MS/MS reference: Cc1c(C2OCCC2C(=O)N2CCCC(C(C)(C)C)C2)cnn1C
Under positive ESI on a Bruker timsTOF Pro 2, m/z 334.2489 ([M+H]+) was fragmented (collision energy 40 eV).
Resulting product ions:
mz <- c(69.0702, 83.0859, 84.0811, 86.0599, 98.0603, 98.0969, 107.0858, 109.0764, 112.0760, 112.1125, 123.0560, 123.1172, 126.0918, 126.1282, 140.1439, 142.1598, 151.1124, 168.1389, 193.0977, 334.2499)
intensity <- c(11, 19, 17, 5, 10, 8, 4, 14, 21, 7, 4, 10, 41, 18, 16, 4, 19, 100, 7, 54)
ann <- c("C5H9+", "C6H11+", "C5H10N+", "C4H8NO+", "C5H8NO+", "C6H12N+", "C8H11+", "C6H9N2+", "C6H10NO+", "C7H14N+", "C6H7N2O+", "C9H15+", "C7H12NO+", "C8H16N+", "C9H18N+", "C9H20N+", "C10H15O+", "C10H18NO+", "C10H13N2O2+", "C19H32N3O2+")
Ion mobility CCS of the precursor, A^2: 190.0
